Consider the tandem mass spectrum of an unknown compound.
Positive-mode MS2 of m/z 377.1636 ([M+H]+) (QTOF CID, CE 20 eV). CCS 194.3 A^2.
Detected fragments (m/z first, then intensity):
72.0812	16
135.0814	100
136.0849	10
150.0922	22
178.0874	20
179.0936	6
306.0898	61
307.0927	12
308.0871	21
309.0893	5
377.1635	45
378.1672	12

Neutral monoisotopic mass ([M+H]+): 377.1636 - 1.0073 = 376.1563 Da
Mass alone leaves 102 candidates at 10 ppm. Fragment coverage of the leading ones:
C19H17FN8 +0.8 ppm, 72%
C11H18F6N8 +1.2 ppm, 72%
C20H25ClN2O3 +2.5 ppm, 83%
C19H25N2O4P +3.0 ppm, 83%
Peak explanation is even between C20H25ClN2O3 and C19H25N2O4P. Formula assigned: C20H25ClN2O3 (+2.5 ppm, RDBE 9).
Sub-formulas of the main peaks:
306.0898 C16H17ClNO3+, loss of pyrrolidine (C4H9N)
178.0874 C10H12NO2+, loss of C10H14ClNO
150.0922 C9H12NO+, loss of C11H14ClNO2
135.0814 C9H11O+, loss of C11H15ClN2O2
72.0812 C4H10N+, loss of C16H16ClNO3
So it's CC(C)(Oc1ccc(Cl)cc1)C(=O)NCC(c1ccco1)N1CCCC1, which fits C20H25ClN2O3.
